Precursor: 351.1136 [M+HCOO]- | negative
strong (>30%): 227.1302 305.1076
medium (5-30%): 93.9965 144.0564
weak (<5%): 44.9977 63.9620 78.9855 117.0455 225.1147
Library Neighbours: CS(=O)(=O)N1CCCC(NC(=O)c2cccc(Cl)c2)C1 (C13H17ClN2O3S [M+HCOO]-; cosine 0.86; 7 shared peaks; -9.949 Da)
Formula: C14H18N4O2S
Fragments: 305.1076 C14H17N4O2S-, 227.1302 C13H15N4-, 144.0564 C8H6N3-
Neutral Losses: CH2O2 (formic acid from the adduct) to 305.1076
Groups: sulfonamide, benzene ring, pyrrolidine, pyrimidine
Smiles: CS(=O)(=O)N1CCC(CNc2ncnc3ccccc23)C1
Instrument: Orbitrap ID-X
Collision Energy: merged NCE 15/20/60
